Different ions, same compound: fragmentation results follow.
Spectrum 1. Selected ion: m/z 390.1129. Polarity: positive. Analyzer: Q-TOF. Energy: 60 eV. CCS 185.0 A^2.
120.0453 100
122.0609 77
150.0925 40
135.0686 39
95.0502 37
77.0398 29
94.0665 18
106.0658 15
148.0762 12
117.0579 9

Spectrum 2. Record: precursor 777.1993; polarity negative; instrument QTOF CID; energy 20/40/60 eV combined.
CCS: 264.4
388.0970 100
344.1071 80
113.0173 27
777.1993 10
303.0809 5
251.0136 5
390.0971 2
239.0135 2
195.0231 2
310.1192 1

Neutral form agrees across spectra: 389.1056 from 390.1129 as [M+H]+; 389.1033 from 777.1993 as [2M-H]-.
Q: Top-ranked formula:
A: C18H19N3O5S
Q: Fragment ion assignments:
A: from the [M+H]+ precursor, 150.0925 C9H12NO+; 135.0686 C8H9NO+; 122.0609 C7H8NO+; 120.0453 C7H6NO+; 95.0502 C6H7O+
Q: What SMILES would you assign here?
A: CCOc1ccccc1N1CC(C(=O)NCc2nc(C(=O)O)cs2)CC1=O
